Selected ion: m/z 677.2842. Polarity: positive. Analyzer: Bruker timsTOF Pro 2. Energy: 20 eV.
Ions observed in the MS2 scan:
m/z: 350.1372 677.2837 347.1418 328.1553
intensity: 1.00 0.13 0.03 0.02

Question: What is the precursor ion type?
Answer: [2M+Na]+
Question: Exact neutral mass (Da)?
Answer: 327.1471
Question: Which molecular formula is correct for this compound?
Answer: C19H21NO4
Question: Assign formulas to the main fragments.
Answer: 350.1372 C19H21NNaO4+
Question: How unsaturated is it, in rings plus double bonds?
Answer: 10
